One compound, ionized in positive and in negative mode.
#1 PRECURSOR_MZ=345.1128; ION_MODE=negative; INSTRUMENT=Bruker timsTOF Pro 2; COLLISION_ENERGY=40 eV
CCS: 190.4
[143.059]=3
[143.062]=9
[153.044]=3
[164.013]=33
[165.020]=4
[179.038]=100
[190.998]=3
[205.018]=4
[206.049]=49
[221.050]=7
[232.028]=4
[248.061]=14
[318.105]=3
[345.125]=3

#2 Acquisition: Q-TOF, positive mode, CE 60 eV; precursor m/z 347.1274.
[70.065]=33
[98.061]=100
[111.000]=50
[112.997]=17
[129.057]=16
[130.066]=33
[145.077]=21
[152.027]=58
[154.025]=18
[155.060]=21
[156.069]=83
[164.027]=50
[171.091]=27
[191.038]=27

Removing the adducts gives 346.1201 from 345.1128 as [M-H]-, 346.1201 from 347.1274 as [M+H]+.
Q: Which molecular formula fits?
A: C17H19ClN4O2
Q: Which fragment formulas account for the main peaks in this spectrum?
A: from the [M-H]- precursor, 248.061 C12H11ClN3O-; 232.028 C11H7ClN3O-; 206.049 C10H9ClN3-; 179.038 C9H8ClN2-; 143.062 C9H7N2-
Q: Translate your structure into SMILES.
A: Cc1c(NC(=O)CC2CCCC(=O)N2)cnn1-c1cccc(Cl)c1
